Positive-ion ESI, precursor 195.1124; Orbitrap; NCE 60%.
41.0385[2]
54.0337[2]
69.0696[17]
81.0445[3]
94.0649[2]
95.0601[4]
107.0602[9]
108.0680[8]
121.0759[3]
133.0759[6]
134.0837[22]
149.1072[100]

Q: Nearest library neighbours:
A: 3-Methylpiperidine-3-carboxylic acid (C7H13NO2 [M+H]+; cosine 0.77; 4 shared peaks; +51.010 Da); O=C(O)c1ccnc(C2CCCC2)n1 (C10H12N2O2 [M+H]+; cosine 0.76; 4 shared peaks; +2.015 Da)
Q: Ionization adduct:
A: [M+H]+
Q: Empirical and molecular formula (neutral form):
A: C10H14N2O2
Q: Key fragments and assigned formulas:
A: 149.1072 C9H13N2+, 134.0837 C8H10N2+, 108.0680 C6H8N2+, 107.0602 C6H7N2+, 69.0696 C5H9+
Q: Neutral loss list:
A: CH2O2 (formic acid (or H2O + CO)) to 149.1072
Q: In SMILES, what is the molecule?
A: CC1CCCn2c(CC(=O)O)cnc21
